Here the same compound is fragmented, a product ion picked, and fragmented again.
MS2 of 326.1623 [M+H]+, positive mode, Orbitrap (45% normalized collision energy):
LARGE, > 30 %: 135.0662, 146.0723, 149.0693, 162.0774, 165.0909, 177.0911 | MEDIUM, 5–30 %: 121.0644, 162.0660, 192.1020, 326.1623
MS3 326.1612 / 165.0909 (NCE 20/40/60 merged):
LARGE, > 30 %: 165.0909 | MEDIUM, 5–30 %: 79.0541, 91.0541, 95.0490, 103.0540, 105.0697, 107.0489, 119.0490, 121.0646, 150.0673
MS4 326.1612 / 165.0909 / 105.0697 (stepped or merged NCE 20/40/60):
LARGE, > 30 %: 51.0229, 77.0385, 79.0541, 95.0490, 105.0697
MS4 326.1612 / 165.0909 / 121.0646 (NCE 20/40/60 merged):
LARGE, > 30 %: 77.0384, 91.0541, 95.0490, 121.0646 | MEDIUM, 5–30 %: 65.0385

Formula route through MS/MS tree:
C17H20N5O2+, minus C7H7N5 gives C10H13O2+, minus C2H4O2 gives C8H9+
C17H20N5O2+, minus C7H7N5 gives C10H13O2+, minus C2H4O gives C8H9O+
{"formula": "C17H19N5O2", "smiles": "COc1cc2c(cc1OC)CN(c1nccn3c(C)nnc13)CC2"}
